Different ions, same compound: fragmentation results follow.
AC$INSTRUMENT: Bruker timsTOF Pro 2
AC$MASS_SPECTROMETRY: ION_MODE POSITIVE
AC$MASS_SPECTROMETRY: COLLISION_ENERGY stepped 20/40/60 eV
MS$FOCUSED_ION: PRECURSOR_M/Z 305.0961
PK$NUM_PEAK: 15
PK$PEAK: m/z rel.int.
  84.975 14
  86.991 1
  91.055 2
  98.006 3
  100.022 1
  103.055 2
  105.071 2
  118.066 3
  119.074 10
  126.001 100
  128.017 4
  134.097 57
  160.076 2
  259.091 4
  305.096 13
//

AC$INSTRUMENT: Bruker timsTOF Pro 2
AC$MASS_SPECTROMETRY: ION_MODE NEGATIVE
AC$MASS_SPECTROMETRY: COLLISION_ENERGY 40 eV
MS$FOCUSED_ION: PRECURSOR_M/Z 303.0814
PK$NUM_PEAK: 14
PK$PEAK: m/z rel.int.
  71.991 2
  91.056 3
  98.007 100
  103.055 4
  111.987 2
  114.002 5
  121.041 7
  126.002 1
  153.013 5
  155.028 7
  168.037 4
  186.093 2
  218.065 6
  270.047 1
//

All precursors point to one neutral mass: 304.0888 from 305.0961 as [M+H]+, 304.0887 from 303.0814 as [M-H]-.
What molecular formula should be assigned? C15H16N2O3S. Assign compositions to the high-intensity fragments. from the [M+H]+ precursor, 259.091 C14H15N2OS+, 134.097 C9H12N+, 128.017 C5H6NOS+, 126.001 C5H4NOS+, 119.074 C8H9N+. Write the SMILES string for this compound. Cc1nscc1C(=O)N(C)C(Cc1ccccc1)C(=O)O.
